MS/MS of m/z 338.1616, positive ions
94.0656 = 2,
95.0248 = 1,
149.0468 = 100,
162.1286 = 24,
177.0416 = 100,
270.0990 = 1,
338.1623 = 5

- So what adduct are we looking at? [M+H]+
- Formula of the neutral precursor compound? C18H19N5O2
- Fragment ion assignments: 177.0416 C7H5N4O2+, 162.1286 C11H16N+, 149.0468 C6H5N4O+
- Tentative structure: c1cnn2cnn(CC(=O)N(c3ccccc3)C3CCCC3)c(=O)c12
- Instrument: Bruker timsTOF Pro 2
- CE: 20 eV
- Collision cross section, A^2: 178.3
